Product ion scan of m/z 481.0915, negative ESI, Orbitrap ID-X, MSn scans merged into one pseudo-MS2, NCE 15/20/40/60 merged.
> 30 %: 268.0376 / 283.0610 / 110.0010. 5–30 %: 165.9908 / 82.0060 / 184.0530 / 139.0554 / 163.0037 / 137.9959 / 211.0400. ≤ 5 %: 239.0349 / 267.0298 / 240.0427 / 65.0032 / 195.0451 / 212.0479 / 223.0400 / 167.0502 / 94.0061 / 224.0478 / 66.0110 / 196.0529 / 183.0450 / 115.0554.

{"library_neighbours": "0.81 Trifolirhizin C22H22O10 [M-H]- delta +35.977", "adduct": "[M+Cl]-", "neutral_mass": "446.1213", "formula": "C22H22O10", "fragments": "283.0610 C16H11O5-; 268.0376 C15H8O5-; 110.0010 C5H2O3-", "rdbe": "12", "smiles": "COc1c(OC2OC(CO)C(O)C(O)C2O)cc2oc(-c3ccccc3)cc(=O)c2c1O", "name": "Oroxylin 7-O-glucoside"}
